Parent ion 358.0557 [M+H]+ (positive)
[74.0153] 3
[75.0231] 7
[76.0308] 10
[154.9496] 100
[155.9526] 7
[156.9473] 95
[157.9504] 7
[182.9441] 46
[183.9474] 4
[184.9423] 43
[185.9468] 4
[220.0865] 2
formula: C17H16BrN3O
precursor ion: C17H17BrN3O+
fragments: 182.9441 C7H4BrO+, 154.9496 C6H4Br+, 76.0308 C6H4+, 75.0231 C6H3+
rdbe: 11
smiles: CCCn1c(NC(=O)c2ccccc2Br)nc2ccccc21
name: 2-bromo-N-(1-propyl-1H-1,3-benzodiazol-2-yl)benzamide
instrument: Bruker timsTOF Pro 2
collision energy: 60 eV
ccs: 170.5
